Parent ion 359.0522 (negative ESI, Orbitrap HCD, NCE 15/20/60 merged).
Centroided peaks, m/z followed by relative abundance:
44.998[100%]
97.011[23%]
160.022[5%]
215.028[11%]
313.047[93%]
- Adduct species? [M+HCOO]-
- Write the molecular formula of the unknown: C16H14N2OS2
- Main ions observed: 313.047 C16H13N2OS2-; 215.028 C11H7N2OS-; 97.011 C5H5S-
- Losses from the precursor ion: CH2O2 (formic acid from the adduct) to 313.047
- Proposed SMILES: Cc1ccc(C(=O)NCc2cncc(-c3cccs3)c2)s1
